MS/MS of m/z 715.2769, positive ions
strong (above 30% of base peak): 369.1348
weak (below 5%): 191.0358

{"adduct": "[2M+Na]+", "neutral_mass": "346.1441", "formula": "C17H19FN4O3", "rdbe": "10", "instrument": "Bruker timsTOF Pro 2", "collision_energy": "60 eV", "ccs": "256.4"}
